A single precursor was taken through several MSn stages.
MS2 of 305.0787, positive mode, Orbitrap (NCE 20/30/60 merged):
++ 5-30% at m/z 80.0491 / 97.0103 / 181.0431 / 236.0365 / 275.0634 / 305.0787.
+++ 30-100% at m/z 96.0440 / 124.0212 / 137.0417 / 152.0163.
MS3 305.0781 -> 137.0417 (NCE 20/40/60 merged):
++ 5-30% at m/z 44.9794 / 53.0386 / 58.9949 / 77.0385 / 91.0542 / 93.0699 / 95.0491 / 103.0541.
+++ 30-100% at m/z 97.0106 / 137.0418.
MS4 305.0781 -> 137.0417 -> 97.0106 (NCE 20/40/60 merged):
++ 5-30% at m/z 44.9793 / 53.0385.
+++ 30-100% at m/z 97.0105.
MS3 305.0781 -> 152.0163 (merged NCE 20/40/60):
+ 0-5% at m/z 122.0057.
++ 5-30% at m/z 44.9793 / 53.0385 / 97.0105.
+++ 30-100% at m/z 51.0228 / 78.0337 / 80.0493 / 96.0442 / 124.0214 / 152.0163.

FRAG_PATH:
C15H17N2OS2+ -(C7H8N2OS)-> C8H9S+ -(C3H4)-> C5H5S+
C15H17N2OS2+ -(C8H11NS)-> C7H6NOS+
{"adduct": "[M+H-H2O]+", "formula": "C15H18N2O2S2", "smiles": "c1cc(CC(C)(O)CNC(=O)c2cccnc2SC)cs1", "name": "N-{2-hydroxy-2-[(thiophen-3-yl)methyl]propyl}-2-(methylsulfanyl)pyridine-3-carboxamide"}
